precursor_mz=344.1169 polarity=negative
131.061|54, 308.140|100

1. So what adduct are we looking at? [M+Cl]-
2. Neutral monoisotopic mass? 309.1477
3. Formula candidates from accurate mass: C18H19N3O2 (-0.7 ppm), C10H21ClFN7O (-1.7 ppm), C12H25Cl2N5 (-3.9 ppm); 14 CHNOPSFCl formulas within 5 ppm
4. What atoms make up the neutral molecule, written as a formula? C18H19N3O2
5. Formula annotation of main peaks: 308.140 C18H18N3O2-
6. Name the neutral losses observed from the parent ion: ClH (hydrogen chloride) to 308.140
7. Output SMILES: c1cc(CCNC(=O)Nc2c[nH]c3ccccc23)cc(OC)c1
8. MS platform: Orbitrap ID-X
9. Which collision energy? NCE 15/20/60 merged
